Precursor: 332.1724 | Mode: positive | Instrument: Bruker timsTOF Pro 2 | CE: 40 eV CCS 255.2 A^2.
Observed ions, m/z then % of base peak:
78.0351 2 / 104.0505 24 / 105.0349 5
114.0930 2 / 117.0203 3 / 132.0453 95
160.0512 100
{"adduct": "[M+H]+", "formula": "C16H21N5O3", "smiles": "c12ccc(C(=O)N3CCCC3(COC)C(=O)NC)cc1nnn2C"}
